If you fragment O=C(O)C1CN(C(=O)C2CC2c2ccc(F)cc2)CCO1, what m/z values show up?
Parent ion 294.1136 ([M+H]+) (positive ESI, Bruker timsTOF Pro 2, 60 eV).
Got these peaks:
big peaks (30-100%): 145.046 115.055 125.039 109.046 133.046
mid-size peaks (5-30%): 135.062 99.024 162.048
small peaks (0-5%): 163.056 83.030 86.061 89.039 153.045 75.023
